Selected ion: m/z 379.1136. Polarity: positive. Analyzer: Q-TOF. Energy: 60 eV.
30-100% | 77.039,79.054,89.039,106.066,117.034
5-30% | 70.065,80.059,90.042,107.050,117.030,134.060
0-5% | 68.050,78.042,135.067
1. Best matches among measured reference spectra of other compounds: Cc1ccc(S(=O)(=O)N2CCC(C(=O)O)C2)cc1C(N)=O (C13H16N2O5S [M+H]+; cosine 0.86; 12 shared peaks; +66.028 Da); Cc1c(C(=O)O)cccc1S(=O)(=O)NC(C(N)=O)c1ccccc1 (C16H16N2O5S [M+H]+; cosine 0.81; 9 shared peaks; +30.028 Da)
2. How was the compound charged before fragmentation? [M+H]+
3. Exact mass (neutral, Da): 378.1050
4. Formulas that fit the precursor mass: C12H15N10O3P (-0.8 ppm), C18H19FN2O4S (+3.6 ppm), C9H18F4N8S2 (+8.3 ppm), C17H19ClN4O4 (-8.4 ppm), C13H22N4O5S2 (+8.4 ppm); 150 CHNOPSFCl formulas within 10 ppm
5. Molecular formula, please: C18H19FN2O4S
6. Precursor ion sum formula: C18H20FN2O4S+
7. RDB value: 10
8. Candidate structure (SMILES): Cc1cc(C(N)=O)cc(S(=O)(=O)N2CCC(Oc3ccccc3F)C2)c1
9. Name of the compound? 3-{[3-(2-fluorophenoxy)pyrrolidin-1-yl]sulfonyl}-5-methylbenzamide
